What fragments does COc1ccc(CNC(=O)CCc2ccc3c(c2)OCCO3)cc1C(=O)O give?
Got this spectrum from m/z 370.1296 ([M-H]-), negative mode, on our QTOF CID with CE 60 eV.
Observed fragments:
dominant (30-100%):
120.045 [C7H6NO-]
intermediate (5-30%):
179.019 / 160.076 [C10H10NO-] / 121.028 [C7H5O2-] / 105.034 [C7H5O-]
Ion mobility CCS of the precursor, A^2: 201.7
